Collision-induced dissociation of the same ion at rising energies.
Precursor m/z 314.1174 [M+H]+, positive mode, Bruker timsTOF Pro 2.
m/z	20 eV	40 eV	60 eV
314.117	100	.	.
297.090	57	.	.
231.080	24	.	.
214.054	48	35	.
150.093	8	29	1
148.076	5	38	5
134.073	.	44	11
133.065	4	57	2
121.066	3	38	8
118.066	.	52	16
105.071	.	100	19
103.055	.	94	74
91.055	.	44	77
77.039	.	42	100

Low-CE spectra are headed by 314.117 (C13H20N3O4S+); high-CE spectra are headed by 77.039 (C6H5+).
fragments: 297.090 C13H17N2O4S+; 231.080 C9H15N2O3S+; 214.054 C9H12NO3S+; 150.093 C9H12NO+; 148.076 C9H10NO+; 133.065 C9H9O+; 121.066 C8H9O+; 118.066 C8H8N+
formula: C13H19N3O4S
smiles: C=CCNC(=O)NCCc1ccc(OC)c(S(N)(=O)=O)c1
